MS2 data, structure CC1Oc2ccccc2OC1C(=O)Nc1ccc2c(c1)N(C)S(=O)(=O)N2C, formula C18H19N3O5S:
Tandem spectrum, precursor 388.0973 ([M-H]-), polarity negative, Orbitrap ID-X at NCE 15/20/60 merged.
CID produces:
67.0181	9
93.0336	62
108.0207	61
109.0285	18
121.0284	39
133.0638	2
148.0867	14
149.0232	71
175.0387	4
216.1131	7
240.1126	6
252.1126	4
324.1337	100
388.0953	6
